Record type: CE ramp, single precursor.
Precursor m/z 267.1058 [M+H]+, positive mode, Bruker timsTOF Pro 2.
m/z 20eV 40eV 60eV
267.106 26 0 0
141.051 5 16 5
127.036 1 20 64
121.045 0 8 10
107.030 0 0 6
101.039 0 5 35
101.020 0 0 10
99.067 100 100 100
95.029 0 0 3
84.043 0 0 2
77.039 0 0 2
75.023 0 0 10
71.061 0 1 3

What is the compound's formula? C12H12F2N4O. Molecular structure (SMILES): Cn1cnnc1NC(=O)CCc1ccc(F)cc1F. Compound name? 3-(2,4-difluorophenyl)-N-(4-methyl-4H-1,2,4-triazol-3-yl)propanamide.
